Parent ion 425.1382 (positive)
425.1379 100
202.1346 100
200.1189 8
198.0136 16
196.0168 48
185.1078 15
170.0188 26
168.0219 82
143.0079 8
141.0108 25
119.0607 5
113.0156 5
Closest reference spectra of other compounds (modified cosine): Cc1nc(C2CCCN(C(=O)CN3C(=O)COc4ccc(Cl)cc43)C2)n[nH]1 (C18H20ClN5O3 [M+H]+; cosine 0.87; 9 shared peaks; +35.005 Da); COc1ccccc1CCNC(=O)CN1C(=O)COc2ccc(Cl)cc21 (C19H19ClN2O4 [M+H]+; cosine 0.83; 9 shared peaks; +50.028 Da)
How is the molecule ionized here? [M+H]+
Candidate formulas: C22H21ClN4O3 (+1.7 ppm), C17H26F2N2O4S2 (+1.7 ppm), C12H27ClFN4O7P (+4.6 ppm), C20H20F4N4S (-8.4 ppm), C15H26FN4O5PS (-8.6 ppm); 231 CHNOPSFCl formulas within 10 ppm
Deduce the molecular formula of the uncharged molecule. C22H21ClN4O3
Identify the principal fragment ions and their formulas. 202.1346 C12H16N3+, 196.0168 C9H7ClNO2+, 168.0219 C8H7ClNO+
Q: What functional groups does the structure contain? amide, lactam, benzene ring, piperidine, imidazole, aryl chloride
Please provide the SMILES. O=C(CN1C(=O)COc2ccc(Cl)cc21)N1CCC(c2nc3ccccc3[nH]2)CC1
Which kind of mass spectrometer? Bruker timsTOF Pro 2
Energy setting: 20/40/60 eV combined
CCS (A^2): 200.4
